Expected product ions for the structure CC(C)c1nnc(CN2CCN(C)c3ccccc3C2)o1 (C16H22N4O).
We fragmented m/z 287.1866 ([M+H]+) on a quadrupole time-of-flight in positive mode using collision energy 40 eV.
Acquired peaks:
mass/charge: 91.0546 105.0708 117.0578 118.0651 131.0735 132.0813 134.0971 144.0814 146.0968 160.1001 175.1235
Rel. Int.: 33 21 68 67 43 439 334 102 66 84 999
